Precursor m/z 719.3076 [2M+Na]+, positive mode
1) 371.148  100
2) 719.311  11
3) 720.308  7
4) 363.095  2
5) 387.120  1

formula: C20H20N4O2
instrument: Bruker timsTOF Pro 2
collision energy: 20 eV
ccs: 263.9
